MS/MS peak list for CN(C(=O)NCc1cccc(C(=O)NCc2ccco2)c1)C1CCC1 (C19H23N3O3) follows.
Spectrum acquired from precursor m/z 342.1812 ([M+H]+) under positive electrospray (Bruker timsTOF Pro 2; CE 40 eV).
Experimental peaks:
large [30-100%]: [81.0343 160.0402]
medium [5-30%]: [84.0815 86.0974 89.0393 191.0827 245.1294]
small [0-5%]: [119.0499 129.0702 132.0451 134.0607 141.0704]
Ion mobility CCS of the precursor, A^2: 189.4
